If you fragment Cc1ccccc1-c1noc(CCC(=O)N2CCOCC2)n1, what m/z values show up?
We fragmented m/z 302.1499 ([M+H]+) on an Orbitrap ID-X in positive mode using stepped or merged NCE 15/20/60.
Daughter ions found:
strong (>30%): 170.081
medium (5-30%): 70.028 [C3H4NO+] 88.075 [C4H10NO+] 114.055 [C5H8NO2+] 142.086 [C7H12NO2+] 302.150 [C16H20N3O3+]
weak (<5%): 55.018 [C3H3O+] 86.060 [C4H8NO+] 114.091 [C6H12NO+] 224.127
